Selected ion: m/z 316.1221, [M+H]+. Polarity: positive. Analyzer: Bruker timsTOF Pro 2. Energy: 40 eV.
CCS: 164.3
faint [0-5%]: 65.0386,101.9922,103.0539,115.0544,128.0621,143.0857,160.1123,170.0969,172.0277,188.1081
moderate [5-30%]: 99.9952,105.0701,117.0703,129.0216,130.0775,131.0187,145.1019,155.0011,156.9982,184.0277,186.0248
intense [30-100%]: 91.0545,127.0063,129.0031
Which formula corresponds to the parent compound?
C17H18ClN3O
Report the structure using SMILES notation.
Cc1ncc(Cl)c(C(=O)N2CCCC(c3ccccc3)C2)n1
Proposed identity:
5-chloro-2-methyl-4-(3-phenylpiperidine-1-carbonyl)pyrimidine
